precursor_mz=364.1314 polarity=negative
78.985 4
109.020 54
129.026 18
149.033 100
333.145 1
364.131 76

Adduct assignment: [M-H]-. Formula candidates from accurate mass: C15H22F3N3O2S (+0.5 ppm), C9H23Cl2F2N9 (-9.5 ppm), C12H26ClF2N3O3S (+9.7 ppm); 86 CHNOPSFCl formulas within 10 ppm. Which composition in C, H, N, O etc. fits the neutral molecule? C15H22F3N3O2S. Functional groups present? sulfonamide, pyrazole, trifluoromethyl. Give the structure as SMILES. S(=O)(=O)(NC1CC2CCC1(C)C2(C)C)c1cnn(CC(F)(F)F)c1. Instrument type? Bruker timsTOF Pro 2. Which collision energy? 40 eV. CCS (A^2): 199.5.
